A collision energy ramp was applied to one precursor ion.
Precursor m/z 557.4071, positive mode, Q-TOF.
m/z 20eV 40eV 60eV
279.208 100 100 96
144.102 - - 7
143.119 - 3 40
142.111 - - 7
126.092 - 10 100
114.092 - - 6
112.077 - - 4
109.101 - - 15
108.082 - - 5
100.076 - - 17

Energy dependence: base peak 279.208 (C16H27N2O2+) at low CE -> 126.092 (C7H12NO+) at high CE.
- Adduct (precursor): [2M+H]+
- What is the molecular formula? C16H26N2O2
- Annotated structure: O=C(CC1CC2CCC1C2)N1CC(N2CCC(O)C2)C1
